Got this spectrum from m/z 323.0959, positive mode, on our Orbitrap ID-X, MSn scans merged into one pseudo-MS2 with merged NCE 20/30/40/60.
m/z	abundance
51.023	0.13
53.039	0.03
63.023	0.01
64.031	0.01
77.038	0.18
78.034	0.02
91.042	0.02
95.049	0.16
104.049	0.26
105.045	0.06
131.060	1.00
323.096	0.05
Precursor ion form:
[M+H]+
Proposed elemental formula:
C17H14N4OS
Note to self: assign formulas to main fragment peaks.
131.060 C8H7N2+; 77.038 C6H5+
Loss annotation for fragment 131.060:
C9H8N2OS
Do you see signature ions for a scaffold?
77.038 = phenyl
Common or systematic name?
2-[(1H-Benzimidazol-2-ylmethyl)sulfanyl]-1-methyl-4(1H)-quinazolinone
Annotation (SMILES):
c1ccc2c(=O)nc(SCc3nc4ccccc4[nH]3)n(C)c2c1
